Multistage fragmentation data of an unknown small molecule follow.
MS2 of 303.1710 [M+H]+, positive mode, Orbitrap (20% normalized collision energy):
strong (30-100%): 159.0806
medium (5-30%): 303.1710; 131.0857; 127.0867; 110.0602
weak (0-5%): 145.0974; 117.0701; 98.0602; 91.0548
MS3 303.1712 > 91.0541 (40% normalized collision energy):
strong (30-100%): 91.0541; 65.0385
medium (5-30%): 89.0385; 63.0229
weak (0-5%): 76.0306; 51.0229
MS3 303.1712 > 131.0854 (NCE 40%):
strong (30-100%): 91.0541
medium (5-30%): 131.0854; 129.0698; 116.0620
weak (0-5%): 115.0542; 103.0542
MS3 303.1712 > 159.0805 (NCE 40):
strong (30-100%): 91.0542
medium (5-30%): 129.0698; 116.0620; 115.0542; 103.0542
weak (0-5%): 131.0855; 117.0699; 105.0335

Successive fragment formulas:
C17H23N2O3+ -(C10H16N2O3)-> C7H7+
C17H23N2O3+ -(C7H12N2O3)-> C10H11+
C17H23N2O3+ -(C6H12N2O2)-> C11H11O+
Proposed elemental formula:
C17H22N2O3
Putative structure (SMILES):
NC(=O)C1(O)CCN(C(=O)C2(Cc3ccccc3)CC2)CC1
